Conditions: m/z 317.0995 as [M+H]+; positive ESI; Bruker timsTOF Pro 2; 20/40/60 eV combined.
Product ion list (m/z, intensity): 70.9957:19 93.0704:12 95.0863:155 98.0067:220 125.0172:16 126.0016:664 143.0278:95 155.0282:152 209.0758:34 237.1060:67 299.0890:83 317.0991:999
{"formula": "C13H20N2O3S2", "smiles": "C1CCCC(CCS(C)(=O)=O)N1C(=O)c1cc(C)sn1", "name": "2-(2-methanesulfonylethyl)-1-(5-methyl-1,2-thiazole-3-carbonyl)piperidine"}
